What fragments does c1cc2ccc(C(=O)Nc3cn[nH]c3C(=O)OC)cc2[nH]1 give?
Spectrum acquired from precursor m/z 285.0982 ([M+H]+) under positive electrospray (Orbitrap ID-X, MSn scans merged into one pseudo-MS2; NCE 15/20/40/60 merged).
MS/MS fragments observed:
large (above 30% of base peak): m/z 144.0446 89.0386 116.0496 134.0601
medium (5-30%): m/z 63.0229 144.0557
small (below 5%): m/z 107.0491 106.0651 90.0338 77.0386 95.0492
